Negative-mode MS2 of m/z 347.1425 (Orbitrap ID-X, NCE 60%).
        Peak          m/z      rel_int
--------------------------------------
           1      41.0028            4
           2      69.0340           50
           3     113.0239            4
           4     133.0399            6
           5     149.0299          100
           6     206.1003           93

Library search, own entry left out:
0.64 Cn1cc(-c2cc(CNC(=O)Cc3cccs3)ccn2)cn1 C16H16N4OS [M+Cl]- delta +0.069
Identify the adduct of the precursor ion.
[M-H]-
Neutral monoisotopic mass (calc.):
348.1508
Which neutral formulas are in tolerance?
C13H25ClN6OS (-0.4 ppm), C20H25ClO3 (+1.6 ppm), C18H24N2O3S (-2.8 ppm); 37 CHNOPSFCl formulas within 5 ppm
Determine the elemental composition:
C18H24N2O3S
In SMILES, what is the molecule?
CC(C)(C)C1CCc2c(sc(NC(=O)CCCC(=O)O)c2C#N)C1
